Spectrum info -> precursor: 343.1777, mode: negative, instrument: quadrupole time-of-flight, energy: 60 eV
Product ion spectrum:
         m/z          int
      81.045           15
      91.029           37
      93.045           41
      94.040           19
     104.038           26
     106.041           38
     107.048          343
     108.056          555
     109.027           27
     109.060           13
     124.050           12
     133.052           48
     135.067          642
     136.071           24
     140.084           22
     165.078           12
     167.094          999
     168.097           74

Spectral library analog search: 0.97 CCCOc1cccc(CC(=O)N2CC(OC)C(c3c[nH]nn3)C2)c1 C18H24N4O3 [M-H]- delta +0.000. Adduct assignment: [M-H]-. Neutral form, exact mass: 344.1848. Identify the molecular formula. C18H24N4O3. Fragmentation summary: 167.094 C7H11N4O-, 135.067 C6H7N4-, 108.056 C5H6N3-. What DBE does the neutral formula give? 9. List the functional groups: amide, methoxy, benzene ring, pyrrolidine. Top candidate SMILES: COC1CN(C(=O)Cc2cccc(OC(C)C)c2)CC1c1c[nH]nn1.
